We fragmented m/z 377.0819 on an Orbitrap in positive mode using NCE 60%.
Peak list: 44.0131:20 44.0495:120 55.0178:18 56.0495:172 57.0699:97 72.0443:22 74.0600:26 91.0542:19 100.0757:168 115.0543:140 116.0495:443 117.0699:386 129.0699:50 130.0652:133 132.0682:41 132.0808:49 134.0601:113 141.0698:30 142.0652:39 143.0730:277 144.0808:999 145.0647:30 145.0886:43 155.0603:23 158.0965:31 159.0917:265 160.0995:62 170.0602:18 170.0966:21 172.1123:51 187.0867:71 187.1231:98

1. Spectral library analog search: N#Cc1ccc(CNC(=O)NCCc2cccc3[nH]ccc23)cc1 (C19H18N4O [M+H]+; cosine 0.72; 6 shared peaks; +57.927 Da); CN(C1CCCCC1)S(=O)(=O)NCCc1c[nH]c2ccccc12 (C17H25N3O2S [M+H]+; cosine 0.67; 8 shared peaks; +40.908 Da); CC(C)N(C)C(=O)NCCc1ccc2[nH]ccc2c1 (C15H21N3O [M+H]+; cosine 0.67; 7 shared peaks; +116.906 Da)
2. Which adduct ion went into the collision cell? [M+H]+
3. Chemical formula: C19H18Cl2N2O2
4. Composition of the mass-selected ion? C19H19Cl2N2O2+
5. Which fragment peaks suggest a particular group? 57.0699 = butyl cation
6. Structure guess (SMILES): CC(Oc1ccc(Cl)cc1Cl)C(=O)NN=C1CCCc2ccccc21
